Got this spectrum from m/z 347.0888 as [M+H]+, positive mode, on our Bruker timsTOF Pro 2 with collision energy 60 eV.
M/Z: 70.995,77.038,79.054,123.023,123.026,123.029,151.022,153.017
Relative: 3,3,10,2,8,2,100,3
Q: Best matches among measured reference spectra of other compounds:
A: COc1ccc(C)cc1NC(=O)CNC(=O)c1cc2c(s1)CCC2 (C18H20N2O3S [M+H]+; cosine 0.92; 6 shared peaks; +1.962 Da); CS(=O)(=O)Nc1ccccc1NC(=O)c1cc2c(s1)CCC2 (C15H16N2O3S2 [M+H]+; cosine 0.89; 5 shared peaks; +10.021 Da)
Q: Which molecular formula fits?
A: C17H18N2O2S2
Q: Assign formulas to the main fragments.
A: 151.022 C8H7OS+, 123.026 C7H7S+
Q: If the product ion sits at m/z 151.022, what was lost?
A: C9H12N2OS
Q: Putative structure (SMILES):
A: NC(=O)c1c(NC(=O)c2cc3c(s2)CCC3)sc2c1CCCC2
Q: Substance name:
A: 2-{4H,5H,6H-cyclopenta[b]thiophene-2-amido}-4,5,6,7-tetrahydro-1-benzothiophene-3-carboxamide
